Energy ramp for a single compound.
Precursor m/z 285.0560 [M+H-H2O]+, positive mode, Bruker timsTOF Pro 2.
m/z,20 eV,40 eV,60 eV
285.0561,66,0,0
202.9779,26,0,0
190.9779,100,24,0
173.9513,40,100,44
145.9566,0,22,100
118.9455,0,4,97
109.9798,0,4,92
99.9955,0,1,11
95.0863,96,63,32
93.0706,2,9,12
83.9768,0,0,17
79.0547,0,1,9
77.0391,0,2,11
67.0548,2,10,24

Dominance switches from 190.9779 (C6H5Cl2N2O+) to 145.9566 (C5H2Cl2N+) across the collision energy range.
fragments	202.9779 C7H5Cl2N2O+, 190.9779 C6H5Cl2N2O+, 173.9513 C6H2Cl2NO+, 145.9566 C5H2Cl2N+, 109.9798 C5HClN+, 95.0863 C7H11+, 93.0706 C7H9+, 67.0548 C5H7+
formula	C13H16Cl2N2O2
smiles	O=C(NCC1(O)CCCCC1)c1c(Cl)cncc1Cl
